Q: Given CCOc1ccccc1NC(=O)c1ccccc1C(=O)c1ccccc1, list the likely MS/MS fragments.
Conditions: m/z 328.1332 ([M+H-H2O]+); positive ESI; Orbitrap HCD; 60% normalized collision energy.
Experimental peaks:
m/z = 65.0383, int = 14, id = C5H5+
m/z = 111.0436, int = 9
m/z = 120.0441, int = 54, id = C7H6NO+
m/z = 134.0599, int = 15, id = C8H8NO+
m/z = 152.0619, int = 18, id = C12H8+
m/z = 165.0699, int = 55, id = C13H9+
m/z = 166.0647, int = 8, id = C12H8N+
m/z = 166.0780, int = 11, id = C13H10+
m/z = 167.0857, int = 15, id = C13H11+
m/z = 176.0622, int = 13
m/z = 177.0700, int = 100
m/z = 178.0778, int = 34
m/z = 193.0649, int = 26, id = C14H9O+
m/z = 194.0727, int = 72
m/z = 195.0806, int = 29
m/z = 222.0553, int = 65, id = C14H8NO2+
m/z = 256.1126, int = 13, id = C19H14N+
m/z = 270.0922, int = 11, id = C19H12NO+
m/z = 282.0920, int = 13, id = C20H12NO+
m/z = 284.1078, int = 16, id = C20H14NO+
